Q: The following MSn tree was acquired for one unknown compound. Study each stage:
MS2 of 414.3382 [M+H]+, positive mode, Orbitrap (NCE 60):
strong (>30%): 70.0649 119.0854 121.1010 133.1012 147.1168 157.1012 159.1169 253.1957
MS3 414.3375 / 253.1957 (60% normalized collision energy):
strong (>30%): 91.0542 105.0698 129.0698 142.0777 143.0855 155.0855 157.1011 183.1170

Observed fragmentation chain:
C27H44NO2+, minus C8H19NO2 gives C19H25+
- Formula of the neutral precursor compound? C27H43NO2
- Can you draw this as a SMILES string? C12CC3OC4(CCC(C)CN4)C(C)C3C1(C)CCC1C2CC=C2CC(O)CCC21C
- Which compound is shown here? solasodine
- From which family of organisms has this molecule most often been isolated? Solanaceae
